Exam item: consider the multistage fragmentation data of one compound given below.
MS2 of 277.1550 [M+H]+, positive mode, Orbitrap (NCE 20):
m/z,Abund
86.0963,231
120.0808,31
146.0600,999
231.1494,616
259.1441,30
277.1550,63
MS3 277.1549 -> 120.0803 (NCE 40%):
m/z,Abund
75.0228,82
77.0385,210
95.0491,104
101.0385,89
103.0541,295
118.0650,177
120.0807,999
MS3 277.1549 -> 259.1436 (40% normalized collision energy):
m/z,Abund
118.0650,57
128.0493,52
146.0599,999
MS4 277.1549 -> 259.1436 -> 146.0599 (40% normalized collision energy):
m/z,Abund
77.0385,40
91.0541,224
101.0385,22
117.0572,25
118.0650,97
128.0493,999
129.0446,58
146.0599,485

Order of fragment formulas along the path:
C15H21N2O3+ -(C7H11NO3)-> C8H10N+
C15H21N2O3+ -(H2O)-> C15H19N2O2+ -(C6H11NO)-> C9H8NO+
- Formula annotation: C15H20N2O3
- Annotated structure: CC(C)CC(NC(=O)N1CCc2ccccc21)C(=O)O
- What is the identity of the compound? (Indoline-1-carbonyl)-L-leucine
